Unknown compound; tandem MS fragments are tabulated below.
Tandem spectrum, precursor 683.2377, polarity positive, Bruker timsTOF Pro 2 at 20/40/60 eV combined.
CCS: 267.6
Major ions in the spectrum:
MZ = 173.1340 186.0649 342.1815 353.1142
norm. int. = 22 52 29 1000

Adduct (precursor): [2M+Na]+
MONOISOTOPIC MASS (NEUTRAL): 330.1247
What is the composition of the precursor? C34H38Cl2N8NaO2+
Annotated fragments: 353.1142 C17H19ClN4NaO+
m/z 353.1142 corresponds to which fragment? C17H19ClN4NaO+
Formula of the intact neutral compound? C17H19ClN4O
What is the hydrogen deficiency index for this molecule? 10
Output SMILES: Cn1nc(NC(=O)N2CCc3c(Cl)cccc3C2)cc1C1CC1
Q: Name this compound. 5-chloro-N-(5-cyclopropyl-1-methyl-1H-pyrazol-3-yl)-1,2,3,4-tetrahydroisoquinoline-2-carboxamide
